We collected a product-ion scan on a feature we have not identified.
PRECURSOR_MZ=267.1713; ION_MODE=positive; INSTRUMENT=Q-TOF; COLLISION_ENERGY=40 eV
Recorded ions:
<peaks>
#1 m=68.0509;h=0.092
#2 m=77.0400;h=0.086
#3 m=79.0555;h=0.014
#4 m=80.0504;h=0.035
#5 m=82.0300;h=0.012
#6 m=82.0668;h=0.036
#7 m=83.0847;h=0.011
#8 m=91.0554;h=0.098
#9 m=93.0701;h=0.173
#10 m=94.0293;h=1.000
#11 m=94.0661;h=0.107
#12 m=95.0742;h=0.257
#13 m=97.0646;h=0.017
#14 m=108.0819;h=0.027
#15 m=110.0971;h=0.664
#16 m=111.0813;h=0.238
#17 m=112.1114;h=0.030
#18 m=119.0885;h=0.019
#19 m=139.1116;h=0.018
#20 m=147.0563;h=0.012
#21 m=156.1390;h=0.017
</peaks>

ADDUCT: [M+H]+
FORMULA: C14H22N2O3
GROUPS: amide; alcohol
SMILES: CCOC1CC(O)(CNC(=O)c2ccc[nH]2)C1(C)C
NAME: N-[(3-ethoxy-1-hydroxy-2,2-dimethylcyclobutyl)methyl]-1H-pyrrole-2-carboxamide
